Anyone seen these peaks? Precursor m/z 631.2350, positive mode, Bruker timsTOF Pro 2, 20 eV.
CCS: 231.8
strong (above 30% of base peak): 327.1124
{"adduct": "[2M+Na]+", "formula": "C16H17FN2O3", "precursor_ion": "C32H34F2N4NaO6+"}
